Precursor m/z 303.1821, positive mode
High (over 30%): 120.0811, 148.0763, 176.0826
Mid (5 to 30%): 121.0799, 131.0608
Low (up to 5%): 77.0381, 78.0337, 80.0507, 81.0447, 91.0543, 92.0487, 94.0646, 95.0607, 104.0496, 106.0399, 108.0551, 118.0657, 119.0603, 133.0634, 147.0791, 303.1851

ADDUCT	[M+H]+
FORMULA	C16H22N4O2
FRAGMENTS	176.0826 C9H10N3O+, 131.0608 C8H7N2+, 120.0811 C8H10N+
GROUPS	amide; pyrrolidine
SMILES	O=C(c1ccc(N2CCCC2)nn1)N1CCC2(CCOC2)C1
NAME	7-[6-(pyrrolidin-1-yl)pyridazine-3-carbonyl]-2-oxa-7-azaspiro[4.4]nonane
INSTRUMENT	Bruker timsTOF Pro 2
COLLISION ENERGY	40 eV
CCS	176.3
